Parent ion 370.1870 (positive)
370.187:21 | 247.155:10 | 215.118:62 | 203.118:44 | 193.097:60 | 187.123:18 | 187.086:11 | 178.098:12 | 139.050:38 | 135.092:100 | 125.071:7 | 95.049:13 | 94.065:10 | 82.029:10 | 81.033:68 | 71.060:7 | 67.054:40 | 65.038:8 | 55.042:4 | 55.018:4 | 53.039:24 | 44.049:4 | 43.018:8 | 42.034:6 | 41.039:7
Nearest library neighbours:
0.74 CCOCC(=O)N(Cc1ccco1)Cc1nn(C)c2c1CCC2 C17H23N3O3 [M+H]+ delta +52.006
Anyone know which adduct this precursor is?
[M+H]+
Which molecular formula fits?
C19H23N5O3
Annotated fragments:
215.118 C13H15N2O+, 139.050 C6H7N2O2+, 135.092 C8H11N2+, 81.033 C5H5O+, 53.039 C4H5+
Notes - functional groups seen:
amide; methoxy; furan; pyrazole
Structure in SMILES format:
COc1nn(C)cc1C(=O)N(Cc1ccco1)Cc1nn(C)c2c1CCC2
Instrument:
Orbitrap ID-X, MSn scans merged into one pseudo-MS2
CE:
stepped or merged NCE 15/20/30/40/60
